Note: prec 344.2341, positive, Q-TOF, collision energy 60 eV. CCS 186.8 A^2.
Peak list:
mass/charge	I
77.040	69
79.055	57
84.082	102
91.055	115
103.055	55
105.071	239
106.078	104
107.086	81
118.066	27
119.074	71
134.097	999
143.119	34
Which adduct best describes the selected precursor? [M+H]+. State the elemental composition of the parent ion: C20H30N3O2+. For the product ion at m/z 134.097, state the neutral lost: C11H18N2O2. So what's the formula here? C20H29N3O2. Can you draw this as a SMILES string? Cc1cc(C)cc(NCCC(=O)NC2CCN(C(=O)C3CC3)CC2)c1.
